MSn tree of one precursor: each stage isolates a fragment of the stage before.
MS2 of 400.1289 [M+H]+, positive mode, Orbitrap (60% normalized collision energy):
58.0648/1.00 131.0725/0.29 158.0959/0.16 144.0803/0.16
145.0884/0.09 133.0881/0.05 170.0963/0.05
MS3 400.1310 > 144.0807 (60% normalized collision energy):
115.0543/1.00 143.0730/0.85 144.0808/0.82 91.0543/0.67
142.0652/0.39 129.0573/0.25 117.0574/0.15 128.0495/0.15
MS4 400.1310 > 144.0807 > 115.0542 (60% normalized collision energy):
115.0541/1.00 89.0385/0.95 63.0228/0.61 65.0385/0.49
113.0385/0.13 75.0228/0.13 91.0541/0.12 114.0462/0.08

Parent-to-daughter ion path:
C18H21F3N3O2S+ -(C8H11F3N2O2S)-> C10H10N+ -(CH3N)-> C9H7+
Formula	C18H20F3N3O2S
Smiles	c1c(C)ccc2c1C1CN(C)CCC1N2S(=O)(=O)c1c[nH]c(C(F)(F)F)c1
